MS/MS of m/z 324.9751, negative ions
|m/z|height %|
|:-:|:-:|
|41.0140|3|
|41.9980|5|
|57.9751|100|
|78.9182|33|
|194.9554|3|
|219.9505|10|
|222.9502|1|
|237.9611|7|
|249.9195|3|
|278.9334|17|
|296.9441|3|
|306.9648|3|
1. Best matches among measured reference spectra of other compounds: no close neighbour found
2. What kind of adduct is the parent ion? [M-H]-
3. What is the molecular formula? C11H11BrN4OS
4. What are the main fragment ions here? 278.9334 C9H4BrN4S-, 219.9505 C8H3BrN3-, 78.9182 Br-, 41.9980 CNO-
5. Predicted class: Aryl thioethers
6. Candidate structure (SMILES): CCSc1nc(=O)c(-c2cc(Br)ccc2N)n[nH]1
7. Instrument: Orbitrap ID-X
8. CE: NCE 60%
